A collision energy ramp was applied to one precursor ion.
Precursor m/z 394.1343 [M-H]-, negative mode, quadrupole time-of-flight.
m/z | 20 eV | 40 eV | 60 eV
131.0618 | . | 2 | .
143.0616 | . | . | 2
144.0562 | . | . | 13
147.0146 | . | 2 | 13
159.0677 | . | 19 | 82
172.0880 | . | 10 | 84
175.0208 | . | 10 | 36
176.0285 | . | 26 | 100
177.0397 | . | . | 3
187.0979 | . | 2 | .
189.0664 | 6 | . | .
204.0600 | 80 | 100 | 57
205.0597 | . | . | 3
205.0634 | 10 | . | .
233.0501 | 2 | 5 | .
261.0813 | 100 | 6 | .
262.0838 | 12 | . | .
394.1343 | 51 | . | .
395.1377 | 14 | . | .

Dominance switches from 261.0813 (C12H13N4OS-) to 176.0285 (C8H6N3S-) across the collision energy range.
fragments: 261.0813 C12H13N4OS-, 204.0600 C10H10N3S-, 176.0285 C8H6N3S-, 172.0880 C10H10N3-
formula: C20H21N5O2S
name: 1-benzyl-3-{2-[(4-ethyl-5-phenyl-4H-1,2,4-triazol-3-yl)sulfanyl]acetyl}urea
smiles: CCn1c(SCC(=O)NC(=O)NCc2ccccc2)nnc1-c1ccccc1
